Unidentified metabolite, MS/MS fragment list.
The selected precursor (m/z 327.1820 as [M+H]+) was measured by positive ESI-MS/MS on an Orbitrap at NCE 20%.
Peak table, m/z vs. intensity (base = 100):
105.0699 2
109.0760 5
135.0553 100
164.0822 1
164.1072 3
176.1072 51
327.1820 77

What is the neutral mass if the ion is [M+H]+? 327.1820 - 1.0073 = 326.1747 Da.
A 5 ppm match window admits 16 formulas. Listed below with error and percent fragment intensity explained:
C18H22N4O2 +1.4 ppm, 100%
C15H23FN4O3 -2.1 ppm, 100%
C13H23ClN8 +4.0 ppm, 100%
While C18H22N4O2 and C13H23ClN8 explain an equal share of the peaks, the assignment goes to C18H22N4O2 (+1.4 ppm, RDBE 10).
Proposed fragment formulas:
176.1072 C11H14NO+, loss of C7H9N3O
135.0553 C7H7N2O+, loss of C11H16N2O
109.0760 C6H9N2+, loss of C12H14N2O2
Matched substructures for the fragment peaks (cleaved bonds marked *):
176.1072 *Cc1cccc(N2CCOCC2)c1
135.0553 *C(=O)c1ccc(NC)nc1
109.0760 *c1ccc(NC)nc1
The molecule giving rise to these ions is CNc1ccc(C(=O)NCc2cccc(N3CCOCC3)c2)cn1 (C18H22N4O2).
